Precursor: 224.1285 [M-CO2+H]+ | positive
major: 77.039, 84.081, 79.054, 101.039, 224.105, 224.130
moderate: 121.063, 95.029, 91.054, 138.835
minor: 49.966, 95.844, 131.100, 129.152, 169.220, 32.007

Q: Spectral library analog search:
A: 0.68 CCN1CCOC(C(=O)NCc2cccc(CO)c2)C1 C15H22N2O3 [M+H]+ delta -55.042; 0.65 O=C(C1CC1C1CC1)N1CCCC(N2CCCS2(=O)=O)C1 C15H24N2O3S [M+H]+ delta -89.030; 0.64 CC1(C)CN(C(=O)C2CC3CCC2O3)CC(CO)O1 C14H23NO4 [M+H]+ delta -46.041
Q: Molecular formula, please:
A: C13H17NO5
Q: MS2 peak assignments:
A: 121.063 C8H9O+; 101.039 C8H5+; 91.054 C7H7+; 79.054 C6H7+; 77.039 C6H5+
Q: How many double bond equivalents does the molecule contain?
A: 6
Q: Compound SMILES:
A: COCc1ccc(C(=O)NCC(C)(O)C(=O)O)cc1
Q: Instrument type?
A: Bruker timsTOF Pro 2
Q: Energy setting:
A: stepped 20/40/60 eV
Q: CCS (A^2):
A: 153.0
